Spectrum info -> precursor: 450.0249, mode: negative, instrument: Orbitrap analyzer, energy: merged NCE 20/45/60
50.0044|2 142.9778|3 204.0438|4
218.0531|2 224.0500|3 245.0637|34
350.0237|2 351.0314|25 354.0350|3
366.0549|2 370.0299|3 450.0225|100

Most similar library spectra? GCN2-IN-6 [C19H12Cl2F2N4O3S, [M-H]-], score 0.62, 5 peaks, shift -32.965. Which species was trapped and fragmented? [M-H]-. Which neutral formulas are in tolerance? C12H17Cl2F6N3O2S (-0.2 ppm), C18H12ClF2N5O3S (+1.0 ppm), C15H11Cl2N9O4 (+2.4 ppm), C10H16ClF5N3O7P (-2.8 ppm), C18H15ClN3O7P (-3.2 ppm); 182 CHNOPSFCl formulas within 5 ppm. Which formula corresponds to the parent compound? C18H12ClF2N5O3S. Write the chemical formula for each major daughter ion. 245.0637 C12H7F2N4-. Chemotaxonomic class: Organoheterocyclic compounds > Pyridines and derivatives > Pyridinesulfonamides. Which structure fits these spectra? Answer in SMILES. COc1ncc(Cl)cc1S(=O)(=O)Nc1ccc(F)c(C#Cc2cnc(N)nc2)c1F. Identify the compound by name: GCN2iB.
